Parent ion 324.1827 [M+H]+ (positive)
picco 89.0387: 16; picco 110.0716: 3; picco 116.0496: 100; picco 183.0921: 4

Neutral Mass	323.1746
Formula	C18H21N5O
Precursor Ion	C18H22N5O+
Fragments	183.0921 C12H11N2+, 116.0496 C8H6N+, 110.0716 C5H8N3+, 89.0387 C7H5+
Smiles	c1(CN2CC(OC)CC2c2nc(C3CC3)n[nH]2)cccc(C#N)c1
Instrument	Bruker timsTOF Pro 2
Collision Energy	60 eV
Ccs	179.5
